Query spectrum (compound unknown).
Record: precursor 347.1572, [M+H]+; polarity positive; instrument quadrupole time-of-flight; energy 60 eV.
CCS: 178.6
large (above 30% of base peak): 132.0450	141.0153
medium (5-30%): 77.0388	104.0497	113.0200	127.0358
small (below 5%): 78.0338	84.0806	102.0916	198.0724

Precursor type [M+H]+; M(neutral) = 347.1572 - 1.0073 = 346.1499 Da.
Formula: C19H20F2N2O2, +1.8 ppm, RDBE 10 (one of 67 candidates at 10 ppm).
Formulas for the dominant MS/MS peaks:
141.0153 C7H3F2O+, loss of C12H18N2O
132.0450 C8H6NO+, loss of C11H15F2NO
113.0200 C6H3F2+, loss of C13H18N2O2
104.0497 C7H6N+, loss of C12H15F2NO2
77.0388 C6H5+, loss of C13H16F2N2O2; phenyl
Each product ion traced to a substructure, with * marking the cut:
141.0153 *C(=O)c1cc(F)ccc1F
132.0450 *Cc1ccccc1NC(*)=O
113.0200 *c1cc(F)ccc1F
104.0497 *Cc1ccccc1N*
Compound: 2,5-difluoro-N-{2-[(4-hydroxypiperidin-1-yl)methyl]phenyl}benzamide. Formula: C19H20F2N2O2. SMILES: O=C(Nc1ccccc1CN1CCC(O)CC1)c1cc(F)ccc1F.
